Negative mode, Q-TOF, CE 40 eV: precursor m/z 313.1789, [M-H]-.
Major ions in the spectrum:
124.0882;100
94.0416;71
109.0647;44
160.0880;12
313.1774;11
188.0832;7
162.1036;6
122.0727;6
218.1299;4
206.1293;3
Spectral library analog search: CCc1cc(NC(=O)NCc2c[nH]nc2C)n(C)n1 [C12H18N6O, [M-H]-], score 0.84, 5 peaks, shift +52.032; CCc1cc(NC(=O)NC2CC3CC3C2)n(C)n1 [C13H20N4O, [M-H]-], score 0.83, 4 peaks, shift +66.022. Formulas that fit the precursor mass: C13H23FN6O2 (-1.5 ppm), C16H22N6O (+2.1 ppm), C15H26F4O2 (-2.3 ppm), C9H27N6O4P (+9.7 ppm); 23 CHNOPSFCl formulas within 10 ppm. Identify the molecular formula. C16H22N6O. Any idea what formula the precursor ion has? C16H21N6O-. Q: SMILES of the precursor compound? CCc1cc(NC(=O)C2CCN(c3cnccn3)CC2)n(C)n1.
